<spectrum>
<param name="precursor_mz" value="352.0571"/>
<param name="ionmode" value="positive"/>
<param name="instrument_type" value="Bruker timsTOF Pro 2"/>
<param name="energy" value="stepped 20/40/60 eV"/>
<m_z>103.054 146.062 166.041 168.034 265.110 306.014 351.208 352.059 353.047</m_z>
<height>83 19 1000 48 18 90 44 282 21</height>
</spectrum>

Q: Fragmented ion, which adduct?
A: [M+Na]+
Q: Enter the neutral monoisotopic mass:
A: 329.0668
Q: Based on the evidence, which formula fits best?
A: C13H16FN3O2S2
Q: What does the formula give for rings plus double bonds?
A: 7
Q: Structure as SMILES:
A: CC(c1ccccc1F)S(=O)(=O)Cc1nsc(N(C)C)n1
Q: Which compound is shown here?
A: 3-{[1-(2-fluorophenyl)ethanesulfonyl]methyl}-N,N-dimethyl-1,2,4-thiadiazol-5-amine
